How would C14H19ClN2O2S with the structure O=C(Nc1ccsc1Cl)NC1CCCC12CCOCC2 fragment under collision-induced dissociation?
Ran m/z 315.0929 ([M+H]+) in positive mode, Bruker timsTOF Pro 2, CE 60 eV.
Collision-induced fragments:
67.055,9% <C5H7+>
70.996,3%
72.004,3%
77.039,27% <C6H5+>
79.055,15% <C6H7+>
81.070,3% <C6H9+>
91.055,14% <C7H7+>
93.070,16% <C7H9+>
95.086,44% <C7H11+>
98.006,14% <C4H4NS+>
99.014,100% <C4H5NS+>
101.003,38%
109.102,3% <C8H13+>
131.967,7% <C4H3ClNS+>
133.983,46% <C4H5ClNS+>
CCS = 166.1
